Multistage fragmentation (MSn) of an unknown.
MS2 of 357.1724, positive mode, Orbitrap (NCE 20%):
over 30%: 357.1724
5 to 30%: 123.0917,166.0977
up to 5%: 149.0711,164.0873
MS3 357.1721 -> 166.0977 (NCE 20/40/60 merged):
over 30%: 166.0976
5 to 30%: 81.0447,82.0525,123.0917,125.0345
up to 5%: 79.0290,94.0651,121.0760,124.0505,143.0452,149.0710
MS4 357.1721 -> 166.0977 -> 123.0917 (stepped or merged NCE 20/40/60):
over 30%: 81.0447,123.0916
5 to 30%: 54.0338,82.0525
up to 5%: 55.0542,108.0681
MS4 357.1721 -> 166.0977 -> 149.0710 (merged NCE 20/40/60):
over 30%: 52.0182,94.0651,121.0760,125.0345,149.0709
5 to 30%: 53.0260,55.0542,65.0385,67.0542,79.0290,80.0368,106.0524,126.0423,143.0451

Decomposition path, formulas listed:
C19H22FN4O2+ -(C11H10FNO)-> C8H12N3O+ -(CHNO)-> C7H11N2+
C19H22FN4O2+ -(C11H10FNO)-> C8H12N3O+ -(H3N)-> C8H9N2O+
Q: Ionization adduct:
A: [M+H]+
Q: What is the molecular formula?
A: C19H21FN4O2
Q: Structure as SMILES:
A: O=C(NC1CCCN(c2ccccc2F)C1=O)c1cnc2n1CCCC2
